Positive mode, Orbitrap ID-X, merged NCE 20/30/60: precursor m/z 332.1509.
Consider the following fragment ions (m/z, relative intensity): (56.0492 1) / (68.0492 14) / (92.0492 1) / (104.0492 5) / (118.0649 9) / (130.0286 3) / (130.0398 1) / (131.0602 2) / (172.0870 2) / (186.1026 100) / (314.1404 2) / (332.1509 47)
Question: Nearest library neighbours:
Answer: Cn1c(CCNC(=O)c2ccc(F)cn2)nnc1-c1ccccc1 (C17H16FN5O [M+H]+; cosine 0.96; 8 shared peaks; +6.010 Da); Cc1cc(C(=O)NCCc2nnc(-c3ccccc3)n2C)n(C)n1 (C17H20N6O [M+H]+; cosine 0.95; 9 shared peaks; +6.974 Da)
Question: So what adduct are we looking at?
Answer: [M+H]+
Question: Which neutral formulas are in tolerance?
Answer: C19H17N5O (+0.9 ppm), C11H18F5N5O (+1.4 ppm), C8H20ClF2N9O (-3.4 ppm), C17H22N3O2P (-4.0 ppm), C14H17F4N5 (+4.9 ppm); 24 CHNOPSFCl formulas within 5 ppm
Question: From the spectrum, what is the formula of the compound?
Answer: C19H17N5O
Question: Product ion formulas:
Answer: 186.1026 C11H12N3+, 118.0649 C8H8N+, 104.0492 C7H6N+
Question: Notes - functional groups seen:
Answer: amide, nitrile, benzene ring
Question: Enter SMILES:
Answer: Cn1c(CCNC(=O)c2cccc(C#N)c2)nnc1-c1ccccc1
